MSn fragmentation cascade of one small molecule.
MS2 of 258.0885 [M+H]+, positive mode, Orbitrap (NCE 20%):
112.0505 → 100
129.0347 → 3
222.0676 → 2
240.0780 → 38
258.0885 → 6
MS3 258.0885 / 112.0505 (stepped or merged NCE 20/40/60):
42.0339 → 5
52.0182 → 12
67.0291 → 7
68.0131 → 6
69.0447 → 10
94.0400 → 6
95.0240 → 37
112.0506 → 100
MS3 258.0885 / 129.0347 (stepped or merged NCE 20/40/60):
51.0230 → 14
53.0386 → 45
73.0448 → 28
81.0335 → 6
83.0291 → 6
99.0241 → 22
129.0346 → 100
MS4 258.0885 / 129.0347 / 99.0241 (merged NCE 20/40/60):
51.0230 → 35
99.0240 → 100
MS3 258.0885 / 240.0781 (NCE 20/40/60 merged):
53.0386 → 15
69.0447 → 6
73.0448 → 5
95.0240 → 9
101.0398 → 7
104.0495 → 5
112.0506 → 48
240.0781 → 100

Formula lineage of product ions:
C10H13FN3O4+, minus C6H7FO3 gives C4H6N3O+
C10H13FN3O4+, minus C4H7N3O2 gives C6H6FO2+, minus CH2O gives C5H4FO+
C10H13FN3O4+, minus H2O gives C10H11FN3O3+
Question: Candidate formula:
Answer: C10H12FN3O4
Question: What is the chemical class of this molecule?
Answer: Nucleoside and nucleotide analogues / Cyclopentyl nucleosides
Question: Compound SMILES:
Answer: Nc1ccn(C2C(F)=C(CO)C(O)C2O)c(=O)n1
